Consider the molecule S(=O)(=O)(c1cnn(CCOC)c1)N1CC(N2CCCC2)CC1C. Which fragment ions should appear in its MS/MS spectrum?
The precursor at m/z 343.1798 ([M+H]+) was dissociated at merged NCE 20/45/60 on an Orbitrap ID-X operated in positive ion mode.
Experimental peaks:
INTENSE, 30-100%: 111.0914 [C6H11N2+]	112.0992 [C6H12N2+]	343.1800 [C15H27N4O3S+] | MODERATE, 5-30%: 59.0489 [C3H7O+]	84.0804 [C5H10N+]	98.0961 [C6H12N+]	130.9907 [C3H3N2O2S+]	138.1275 [C9H16N+]	189.0329 [C6H9N2O3S+]	207.0437	301.1335 [C12H21N4O3S+] | FAINT, 0-5%: 56.0492 [C3H6N+]	69.0444 [C3H5N2+]	69.0569 [C4H7N+]	70.0648 [C4H8N+]	82.0648 [C5H8N+]	83.0600 [C4H7N2+]	94.0648 [C6H8N+]	96.0805 [C6H10N+]	97.0883 [C6H11N+]
